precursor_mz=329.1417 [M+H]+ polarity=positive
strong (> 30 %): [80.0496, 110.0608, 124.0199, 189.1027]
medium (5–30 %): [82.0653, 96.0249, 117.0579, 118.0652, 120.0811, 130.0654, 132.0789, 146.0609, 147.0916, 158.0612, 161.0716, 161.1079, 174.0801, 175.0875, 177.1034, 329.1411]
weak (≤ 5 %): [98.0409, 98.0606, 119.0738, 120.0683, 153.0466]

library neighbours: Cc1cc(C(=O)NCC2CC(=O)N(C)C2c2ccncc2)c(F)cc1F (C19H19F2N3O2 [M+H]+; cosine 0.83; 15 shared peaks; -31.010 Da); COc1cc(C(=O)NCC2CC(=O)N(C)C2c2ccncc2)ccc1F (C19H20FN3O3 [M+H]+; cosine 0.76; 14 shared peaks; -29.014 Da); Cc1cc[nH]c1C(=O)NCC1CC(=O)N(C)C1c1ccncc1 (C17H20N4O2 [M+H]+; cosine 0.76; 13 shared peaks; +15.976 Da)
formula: C17H17FN4O2
fragments: 189.1027 C11H13N2O+; 130.0654 C9H8N+; 124.0199 C6H3FNO+; 120.0811 C8H10N+; 80.0496 C5H6N+
smiles: CN1C(=O)CC(CNC(=O)c2ccncc2F)C1c1ccncc1
name: 3-fluoro-N-{[(2R,3S)-1-methyl-5-oxo-2-(pyridin-4-yl)pyrrolidin-3-yl]methyl}pyridine-4-carboxamide
instrument: Bruker timsTOF Pro 2
collision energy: 40 eV
ccs: 183.8
